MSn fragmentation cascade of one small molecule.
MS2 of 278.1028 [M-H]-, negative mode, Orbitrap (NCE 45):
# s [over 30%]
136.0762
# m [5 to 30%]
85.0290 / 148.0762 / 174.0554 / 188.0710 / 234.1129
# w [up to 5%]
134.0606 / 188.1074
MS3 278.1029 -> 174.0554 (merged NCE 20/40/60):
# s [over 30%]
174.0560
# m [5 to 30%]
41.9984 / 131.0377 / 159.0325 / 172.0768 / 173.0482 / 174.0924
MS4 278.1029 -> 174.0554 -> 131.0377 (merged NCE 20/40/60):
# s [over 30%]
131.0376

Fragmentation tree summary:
C14H16NO5- -(C4H8O3)-> C10H8NO2- -(C2H3O)-> C8H5NO-
{"formula": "C14H17NO5", "smiles": "Cc1ccc(NC(=O)C2CCC(C(=O)O)O2)c(C)c1O"}
